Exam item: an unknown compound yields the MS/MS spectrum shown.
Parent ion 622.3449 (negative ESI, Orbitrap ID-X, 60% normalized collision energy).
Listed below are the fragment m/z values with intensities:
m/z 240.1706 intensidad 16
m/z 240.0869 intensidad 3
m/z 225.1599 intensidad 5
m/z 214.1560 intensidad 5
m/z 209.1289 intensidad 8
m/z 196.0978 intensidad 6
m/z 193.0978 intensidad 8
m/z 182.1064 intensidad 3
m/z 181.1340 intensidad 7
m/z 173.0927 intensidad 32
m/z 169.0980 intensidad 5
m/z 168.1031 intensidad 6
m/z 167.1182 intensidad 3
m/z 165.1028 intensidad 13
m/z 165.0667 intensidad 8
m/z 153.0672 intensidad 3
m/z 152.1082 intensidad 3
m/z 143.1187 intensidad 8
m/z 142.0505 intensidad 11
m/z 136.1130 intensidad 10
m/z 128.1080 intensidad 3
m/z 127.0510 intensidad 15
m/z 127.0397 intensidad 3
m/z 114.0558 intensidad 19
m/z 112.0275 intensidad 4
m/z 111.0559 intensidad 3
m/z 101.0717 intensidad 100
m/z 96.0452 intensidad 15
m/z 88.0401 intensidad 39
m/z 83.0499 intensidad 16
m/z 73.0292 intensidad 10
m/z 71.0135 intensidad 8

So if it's [M-H]-, the molecule itself is 622.3449 + 1.0073 = 623.3522 Da.
Entry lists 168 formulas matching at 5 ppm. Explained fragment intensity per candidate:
C25H50ClN9O7 0.0 ppm, 100%
C31H47F6N3O3 0.0 ppm, 100%
C30H49N5O9 -1.4 ppm, 100%
Tied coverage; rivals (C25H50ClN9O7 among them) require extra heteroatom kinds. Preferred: C30H49N5O9, -1.4 ppm, RDBE 9.
Working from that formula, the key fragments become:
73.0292 C3H5O2-, loss of C27H43N5O7
71.0135 C3H3O2-, loss of C27H45N5O7
Interpreted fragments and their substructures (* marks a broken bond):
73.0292 *C(C)C(=O)O
71.0135 *C(C)C(=O)O
Which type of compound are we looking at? Organic acids and derivatives > Peptidomimetics > Depsipeptides
The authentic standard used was Destruxin D, C30H49N5O9, SMILES CCC(C)C1NC(=O)C2CCCN2C(=O)C(CC(C)C(=O)O)OC(=O)CCNC(=O)C(C)N(C)C(=O)C(C(C)C)N(C)C1=O.
